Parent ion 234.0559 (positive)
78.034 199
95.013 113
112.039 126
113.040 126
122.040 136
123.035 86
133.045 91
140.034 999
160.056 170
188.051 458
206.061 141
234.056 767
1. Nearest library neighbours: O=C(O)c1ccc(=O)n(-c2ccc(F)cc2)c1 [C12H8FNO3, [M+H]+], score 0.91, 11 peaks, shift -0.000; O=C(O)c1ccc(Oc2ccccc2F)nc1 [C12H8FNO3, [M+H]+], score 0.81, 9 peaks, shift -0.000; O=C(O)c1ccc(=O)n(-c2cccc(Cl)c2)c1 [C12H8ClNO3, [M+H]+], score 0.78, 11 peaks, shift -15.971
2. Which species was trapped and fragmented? [M+H]+
3. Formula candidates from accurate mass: C10H10F3NS (+0.1 ppm), C12H8FNO3 (-0.8 ppm), C8H7N7S (+1.1 ppm), C15H7NO2 (+4.1 ppm), C5H14ClFN3O2P (-4.3 ppm); 10 CHNOPSFCl formulas within 5 ppm
4. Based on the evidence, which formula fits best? C12H8FNO3
5. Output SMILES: O=C(O)c1ccc(=O)n(-c2cccc(F)c2)c1
6. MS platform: Orbitrap ID-X
7. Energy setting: NCE 45%
